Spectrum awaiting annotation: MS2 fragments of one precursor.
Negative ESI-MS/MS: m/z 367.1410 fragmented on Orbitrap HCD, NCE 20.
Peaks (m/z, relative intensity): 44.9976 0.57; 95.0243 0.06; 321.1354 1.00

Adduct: [M+HCOO]-
Neutral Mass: 322.1430
Precursor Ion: C19H19N4O4-
Fragments: 321.1354 C18H17N4O2-
Neutral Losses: CH2O2 (formic acid from the adduct) to 321.1354
Formula: C18H18N4O2
Rdbe: 12
Groups: amide, benzene ring, indole, pyrrolidine
Smiles: O=C(Cc1c[nH]c2ccccc12)N1CCC(Oc2cnccn2)C1
